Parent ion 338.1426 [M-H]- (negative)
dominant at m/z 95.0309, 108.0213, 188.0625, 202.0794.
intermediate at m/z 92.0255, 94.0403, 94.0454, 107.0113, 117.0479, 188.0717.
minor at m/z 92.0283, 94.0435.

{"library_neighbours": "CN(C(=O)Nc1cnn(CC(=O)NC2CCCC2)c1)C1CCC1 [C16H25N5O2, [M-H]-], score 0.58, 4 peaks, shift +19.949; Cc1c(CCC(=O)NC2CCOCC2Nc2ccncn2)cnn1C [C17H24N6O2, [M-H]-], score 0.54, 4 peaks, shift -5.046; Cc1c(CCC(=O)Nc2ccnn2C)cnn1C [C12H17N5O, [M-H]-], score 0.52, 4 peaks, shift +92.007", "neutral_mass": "339.1495", "formula": "C18H18FN5O", "fragments": "108.0213 C4H2N3O-; 95.0309 C6H4F-; 94.0403 C4H4N3-; 92.0255 C4H2N3-", "smiles": "CN(Cc1ccc(F)cc1)C(=O)Nc1cnn(Cc2ccccn2)c1", "instrument": "Bruker timsTOF Pro 2", "collision_energy": "60 eV", "ccs": "189.1"}
